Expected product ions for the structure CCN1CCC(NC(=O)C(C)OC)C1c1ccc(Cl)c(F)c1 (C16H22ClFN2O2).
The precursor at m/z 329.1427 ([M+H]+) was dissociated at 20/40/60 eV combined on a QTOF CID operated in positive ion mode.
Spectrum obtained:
329.1434 999 C16H23ClFN2O2+
226.0795 377 C12H14ClFN+
224.0635 36 C12H12ClFN+
198.0482 62 C10H10ClFN+
197.0398 53
196.0327 63 C10H8ClFN+
176.0875 43 C11H11FN+
163.0796 33 C10H10FN+
162.0708 37 C10H9FN+
161.0640 73 C10H8FN+
148.0640 48
146.0530 81 C10H7F+
143.0062 40 C7H5ClF+
134.0528 91 C9H7F+
133.0450 52 C9H6F+
Ion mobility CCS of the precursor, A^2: 178.4
